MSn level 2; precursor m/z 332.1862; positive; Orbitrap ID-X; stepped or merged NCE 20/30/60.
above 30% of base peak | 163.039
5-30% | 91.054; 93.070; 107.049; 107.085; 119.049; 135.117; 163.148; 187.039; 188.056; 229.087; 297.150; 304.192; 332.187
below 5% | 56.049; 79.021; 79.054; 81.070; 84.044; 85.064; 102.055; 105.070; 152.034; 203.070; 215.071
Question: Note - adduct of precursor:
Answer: [M+NH4]+
Question: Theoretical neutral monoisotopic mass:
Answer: 314.1518
Question: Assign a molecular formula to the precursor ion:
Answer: C19H26NO4+
Question: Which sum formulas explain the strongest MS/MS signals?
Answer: 163.039 C9H7O3+, 135.117 C10H15+, 119.049 C8H7O+
Question: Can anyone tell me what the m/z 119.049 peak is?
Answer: C8H7O+
Question: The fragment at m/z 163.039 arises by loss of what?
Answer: C10H19NO
Question: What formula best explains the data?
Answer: C19H22O4
Question: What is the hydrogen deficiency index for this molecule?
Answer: 9
Question: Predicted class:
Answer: Terpene lactones
Question: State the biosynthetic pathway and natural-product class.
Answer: Shikimates and Phenylpropanoids > Coumarins
Question: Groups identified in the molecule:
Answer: alcohol; benzene ring
Question: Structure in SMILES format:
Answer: CC(C)=CC(O)CC(C)=CCOc1ccc2ccc(=O)oc2c1
Question: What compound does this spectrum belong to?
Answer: Anisocoumarin h
Question: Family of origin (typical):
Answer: Rutaceae
